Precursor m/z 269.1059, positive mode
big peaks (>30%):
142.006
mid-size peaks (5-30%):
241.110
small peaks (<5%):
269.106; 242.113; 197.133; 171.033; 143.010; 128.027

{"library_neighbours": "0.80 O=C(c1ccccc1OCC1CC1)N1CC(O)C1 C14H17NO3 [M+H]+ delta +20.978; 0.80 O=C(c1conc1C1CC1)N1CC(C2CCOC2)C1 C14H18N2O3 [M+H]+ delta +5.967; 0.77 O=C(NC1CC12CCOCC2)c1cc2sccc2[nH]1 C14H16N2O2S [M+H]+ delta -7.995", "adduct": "[M+H-H2O]+", "candidate_formulas": "C13H19ClN2O3 (+2.7 ppm), C11H18N4O3S (-2.7 ppm), C16H15FN2O2 (-9.0 ppm); 33 CHNOPSFCl formulas within 10 ppm", "formula": "C13H19ClN2O3", "fragments": "241.110 C12H18ClN2O+; 171.033 C7H8ClN2O+; 142.006 C6H5ClNO+", "smiles": "CCC(CC)(CNC(=O)c1cc(Cl)cn1C)C(=O)O", "name": "2-{[(4-chloro-1-methyl-1H-pyrrol-2-yl)formamido]methyl}-2-ethylbutanoic acid", "instrument": "Bruker timsTOF Pro 2", "collision_energy": "20 eV", "ccs": "165.9"}
